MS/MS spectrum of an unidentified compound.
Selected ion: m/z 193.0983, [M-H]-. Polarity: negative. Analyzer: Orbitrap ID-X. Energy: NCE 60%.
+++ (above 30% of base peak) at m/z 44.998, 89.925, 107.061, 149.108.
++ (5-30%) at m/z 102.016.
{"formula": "C10H14N2O2", "smiles": "OC(=O)C1CC(C)c2nc(C)cn2C1"}
